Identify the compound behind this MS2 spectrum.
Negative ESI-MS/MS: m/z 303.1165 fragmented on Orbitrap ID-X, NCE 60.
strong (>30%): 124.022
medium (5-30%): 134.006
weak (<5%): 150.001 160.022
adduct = [M-H]-
neutral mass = 304.1245
precursor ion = C16H19N2O2S-
fragments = 150.001 C7H4NOS-; 134.006 C7H4NS-; 124.022 C6H6NS-
formula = C16H20N2O2S
rdbe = 8
groups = amide, lactam, thioether, benzene ring
smiles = O=C(CC1Sc2ccccc2NC1=O)NC1CCCCC1
name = N-cyclohexyl-2-(3-oxo-3,4-dihydro-2H-1,4-benzothiazin-2-yl)acetamide
